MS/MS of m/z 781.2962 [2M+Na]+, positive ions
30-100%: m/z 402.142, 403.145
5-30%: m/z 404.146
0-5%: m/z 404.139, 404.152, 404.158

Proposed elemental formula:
C21H21N3O4
Precursor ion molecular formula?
C42H42N6NaO8+
Key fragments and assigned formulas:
402.142 C21H21N3NaO4+
MS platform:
Bruker timsTOF Pro 2
Collision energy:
20 eV
Collision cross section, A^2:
285.2
